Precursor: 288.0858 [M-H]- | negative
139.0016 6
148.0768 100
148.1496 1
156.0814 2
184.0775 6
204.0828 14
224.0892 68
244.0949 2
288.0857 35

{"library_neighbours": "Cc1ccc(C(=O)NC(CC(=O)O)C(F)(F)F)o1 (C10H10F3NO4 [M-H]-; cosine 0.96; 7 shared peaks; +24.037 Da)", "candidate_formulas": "C8H20FN3O3S2 (+0.2 ppm), C8H12FN7O4 (-1.4 ppm), C13H14F3NO3 (+1.7 ppm), C10H16ClN5O3 (-3.8 ppm), C6H17F2N7S2 (-8.4 ppm); 38 CHNOPSFCl formulas within 10 ppm", "formula": "C13H14F3NO3", "smiles": "FC(F)(F)C(CC(=O)O)NC(=O)c1cc(C)ccc1C", "name": "3-[(2,5-dimethylphenyl)formamido]-4,4,4-trifluorobutanoic acid", "instrument": "Bruker timsTOF Pro 2", "collision_energy": "20 eV", "ccs": "163.2"}
